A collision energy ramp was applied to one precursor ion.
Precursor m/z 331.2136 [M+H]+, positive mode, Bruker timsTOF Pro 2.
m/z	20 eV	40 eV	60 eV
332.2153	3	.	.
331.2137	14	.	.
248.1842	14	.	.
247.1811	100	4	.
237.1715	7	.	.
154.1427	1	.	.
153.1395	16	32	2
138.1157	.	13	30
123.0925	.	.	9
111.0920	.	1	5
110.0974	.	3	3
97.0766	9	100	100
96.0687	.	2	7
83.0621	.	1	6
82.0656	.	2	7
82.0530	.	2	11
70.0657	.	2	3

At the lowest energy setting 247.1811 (C15H23N2O+) is the base peak; at the highest, 97.0766 (C5H9N2+) is.
fragments	247.1811 C15H23N2O+, 153.1395 C9H17N2+, 138.1157 C8H14N2+, 97.0766 C5H9N2+, 82.0530 C4H6N2+
formula	C18H26N4O2
smiles	c1cccc(OC(C)(C)CN2CCN(C)C(c3nc(C)no3)C2)c1
